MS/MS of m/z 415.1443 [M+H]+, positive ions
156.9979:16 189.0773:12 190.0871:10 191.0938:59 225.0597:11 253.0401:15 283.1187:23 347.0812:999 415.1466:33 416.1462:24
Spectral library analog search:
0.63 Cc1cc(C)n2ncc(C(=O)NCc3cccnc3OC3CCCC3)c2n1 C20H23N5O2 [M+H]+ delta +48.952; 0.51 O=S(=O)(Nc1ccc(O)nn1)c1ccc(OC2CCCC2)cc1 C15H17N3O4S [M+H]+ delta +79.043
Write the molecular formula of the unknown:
C20H22N4O4S
Report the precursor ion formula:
C20H23N4O4S+
Compound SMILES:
Cc1c(NS(=O)(=O)c2ccc(OC3CCCC3)cc2)cccc1-n1cn[nH]c1=O
MS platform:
Bruker timsTOF Pro 2
Collision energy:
20 eV
Collision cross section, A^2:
219.3
